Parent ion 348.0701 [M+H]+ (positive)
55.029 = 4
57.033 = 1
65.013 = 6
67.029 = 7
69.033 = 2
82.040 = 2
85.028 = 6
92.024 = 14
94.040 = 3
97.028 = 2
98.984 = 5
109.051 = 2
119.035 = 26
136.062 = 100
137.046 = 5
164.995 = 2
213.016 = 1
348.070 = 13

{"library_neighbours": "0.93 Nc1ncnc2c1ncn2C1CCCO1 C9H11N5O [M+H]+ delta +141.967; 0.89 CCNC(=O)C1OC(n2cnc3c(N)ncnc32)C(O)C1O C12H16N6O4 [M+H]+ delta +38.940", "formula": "C10H14N5O7P", "diagnostic_ions": "136.062 = protonated adenine", "np_class": "Carbohydrates; Nucleosides", "name": "3'-Adenylic acid", "smiles": "Nc1ncnc2c1ncn2C1OC(CO)C(OP(=O)(O)O)C1O", "main_genus": "Homo", "instrument": "Orbitrap ID-X, MSn scans merged into one pseudo-MS2", "collision_energy": "stepped or merged NCE 20/30/40/60"}
